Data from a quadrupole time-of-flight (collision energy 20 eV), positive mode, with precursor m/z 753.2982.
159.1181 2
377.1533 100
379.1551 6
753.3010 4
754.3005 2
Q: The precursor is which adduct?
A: [2M+H]+
Q: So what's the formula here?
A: C19H24N2O4S
Q: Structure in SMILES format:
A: CC(NC(=O)c1coc(S(=O)(=O)N(C)C)c1)c1ccc2c(c1)CCCC2
